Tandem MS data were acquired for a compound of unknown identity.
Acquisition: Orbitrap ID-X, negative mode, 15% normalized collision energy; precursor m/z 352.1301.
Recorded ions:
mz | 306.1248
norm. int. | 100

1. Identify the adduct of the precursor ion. [M+HCOO]-
2. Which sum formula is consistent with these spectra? C18H17N3O2
3. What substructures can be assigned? lactam, methoxy, aniline nitrogen, benzene ring
4. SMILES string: COc1ccc(C2Nc3ccccc3NC3=C2C(=O)NC3)cc1
